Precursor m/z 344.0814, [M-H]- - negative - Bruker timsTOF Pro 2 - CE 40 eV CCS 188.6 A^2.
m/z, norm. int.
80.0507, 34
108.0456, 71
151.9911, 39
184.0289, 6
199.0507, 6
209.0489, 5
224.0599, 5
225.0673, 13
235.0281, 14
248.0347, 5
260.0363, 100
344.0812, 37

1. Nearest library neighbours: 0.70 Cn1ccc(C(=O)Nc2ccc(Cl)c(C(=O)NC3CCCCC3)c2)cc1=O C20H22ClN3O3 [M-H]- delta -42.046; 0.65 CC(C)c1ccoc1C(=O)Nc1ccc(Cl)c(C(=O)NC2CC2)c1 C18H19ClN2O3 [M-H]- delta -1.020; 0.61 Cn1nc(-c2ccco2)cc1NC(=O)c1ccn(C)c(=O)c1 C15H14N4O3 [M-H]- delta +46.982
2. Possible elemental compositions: C17H16ClN3O3 (+1.9 ppm), C8H17F5N3O4P (+2.9 ppm), C9H21Cl2N7OS (-5.4 ppm), C13H20N3O4PS (-7.4 ppm), C14H20ClN3O3S (-7.9 ppm); 86 CHNOPSFCl formulas within 10 ppm
3. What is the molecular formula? C17H16ClN3O3
4. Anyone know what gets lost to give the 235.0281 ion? C6H7NO
5. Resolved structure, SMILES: Cn1ccc(C(=O)Nc2ccc(C(=O)NC3CC3)c(Cl)c2)cc1=O
